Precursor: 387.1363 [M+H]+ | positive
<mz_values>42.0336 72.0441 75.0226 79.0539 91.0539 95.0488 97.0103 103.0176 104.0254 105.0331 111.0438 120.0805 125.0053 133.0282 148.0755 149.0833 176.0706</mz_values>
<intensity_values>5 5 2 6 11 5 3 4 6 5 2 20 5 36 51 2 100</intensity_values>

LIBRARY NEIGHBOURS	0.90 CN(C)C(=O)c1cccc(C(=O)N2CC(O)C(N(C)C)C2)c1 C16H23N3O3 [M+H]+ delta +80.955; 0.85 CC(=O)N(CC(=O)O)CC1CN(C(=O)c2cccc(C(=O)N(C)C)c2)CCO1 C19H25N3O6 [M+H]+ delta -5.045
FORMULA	C20H22N2O4S
FRAGMENTS	176.0706 C10H10NO2+; 148.0755 C9H10NO+; 133.0282 C8H5O2+; 120.0805 C8H10N+; 91.0539 C7H7+
SMILES	C1(S(=O)(=O)c2ccccc2)CC(NC(=O)c2cccc(C(=O)N(C)C)c2)C1
INSTRUMENT	Orbitrap ID-X
COLLISION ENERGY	NCE 60%
